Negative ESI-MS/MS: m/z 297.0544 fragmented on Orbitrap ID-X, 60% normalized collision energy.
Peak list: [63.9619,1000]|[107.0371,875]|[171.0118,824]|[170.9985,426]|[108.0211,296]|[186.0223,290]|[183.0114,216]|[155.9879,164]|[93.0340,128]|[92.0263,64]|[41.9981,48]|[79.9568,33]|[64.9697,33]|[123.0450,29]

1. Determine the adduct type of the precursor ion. [M-H]-
2. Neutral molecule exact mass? 298.0623
3. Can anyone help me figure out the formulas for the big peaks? 186.0223 C7H8NO3S-, 183.0114 C8H7O3S-, 171.0118 C7H7O3S-, 170.9985 C6H5NO3S-, 63.9619 O2S-
4. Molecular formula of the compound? C12H14N2O5S
5. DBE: 7
6. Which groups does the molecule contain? imide; methoxy; sulfonamide; benzene ring
7. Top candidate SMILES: COc1ccc(S(=O)(=O)NC2CCC(=O)NC2=O)cc1
